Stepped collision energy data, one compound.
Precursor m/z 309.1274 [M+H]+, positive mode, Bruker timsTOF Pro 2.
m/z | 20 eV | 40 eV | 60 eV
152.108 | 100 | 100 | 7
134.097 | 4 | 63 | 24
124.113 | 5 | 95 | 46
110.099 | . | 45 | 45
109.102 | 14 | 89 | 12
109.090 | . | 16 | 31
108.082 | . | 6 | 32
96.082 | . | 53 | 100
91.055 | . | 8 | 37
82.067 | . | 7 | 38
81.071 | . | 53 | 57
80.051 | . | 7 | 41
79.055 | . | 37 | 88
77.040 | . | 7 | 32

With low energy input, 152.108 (C9H14NO+) is the prominent product ion; with high energy input, 96.082 (C6H10N+) is.
- Which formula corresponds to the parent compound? C15H20N2O3S
- Give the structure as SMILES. COC(=O)c1csc(NC(=O)N2CCCC2C2CCC2)c1
- What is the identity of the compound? methyl 5-[(2-cyclobutylpyrrolidine-1-carbonyl)amino]thiophene-3-carboxylate
